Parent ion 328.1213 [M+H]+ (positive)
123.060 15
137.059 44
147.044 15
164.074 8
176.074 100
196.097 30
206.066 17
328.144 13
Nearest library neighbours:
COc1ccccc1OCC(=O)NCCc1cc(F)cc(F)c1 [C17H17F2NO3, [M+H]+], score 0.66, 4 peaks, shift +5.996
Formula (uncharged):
C15H21NO5S
Deduce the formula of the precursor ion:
C15H22NO5S+
For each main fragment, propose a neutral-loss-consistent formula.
196.097 C10H14NO3+; 176.074 C7H14NO2S+; 164.074 C6H14NO2S+; 147.044 C9H7O2+; 137.059 C8H9O2+
Identify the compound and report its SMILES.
COc1ccc(OCC(=O)N(C)C2(C)CCS(=O)(=O)C2)cc1
Instrument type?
Orbitrap ID-X
Which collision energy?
NCE 20%
